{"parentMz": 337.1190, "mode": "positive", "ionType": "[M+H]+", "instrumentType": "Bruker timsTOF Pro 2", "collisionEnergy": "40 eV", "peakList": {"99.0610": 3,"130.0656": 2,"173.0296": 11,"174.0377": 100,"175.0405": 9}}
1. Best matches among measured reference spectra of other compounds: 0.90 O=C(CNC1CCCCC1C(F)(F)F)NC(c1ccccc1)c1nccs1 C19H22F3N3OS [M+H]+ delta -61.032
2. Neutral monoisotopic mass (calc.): 336.1108
3. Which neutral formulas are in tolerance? C17H18F2N2OS (+2.8 ppm), C10H21N6O3PS (-4.8 ppm), C15H22ClFO5 (-6.7 ppm); 80 CHNOPSFCl formulas within 10 ppm
4. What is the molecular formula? C17H18F2N2OS
5. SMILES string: O=C(NC(c1ccccc1)c1nccs1)C1CCC(F)(F)CC1
6. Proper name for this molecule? 4,4-difluoro-N-[phenyl(1,3-thiazol-2-yl)methyl]cyclohexane-1-carboxamide
